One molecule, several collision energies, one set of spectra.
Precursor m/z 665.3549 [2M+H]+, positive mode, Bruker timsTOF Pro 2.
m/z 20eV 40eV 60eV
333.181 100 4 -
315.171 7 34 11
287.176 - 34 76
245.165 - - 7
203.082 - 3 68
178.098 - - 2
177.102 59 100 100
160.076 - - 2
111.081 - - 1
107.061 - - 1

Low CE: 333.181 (C18H25N2O4+) most intense. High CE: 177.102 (C10H13N2O+) most intense.
fragments	333.181 C18H25N2O4+, 315.171 C18H23N2O3+, 287.176 C17H23N2O2+, 203.082 C11H11N2O2+, 177.102 C10H13N2O+
formula	C18H24N2O4
smiles	CCC(CC)(CC(=O)Nc1cccc(N2CCCC2=O)c1)C(=O)O
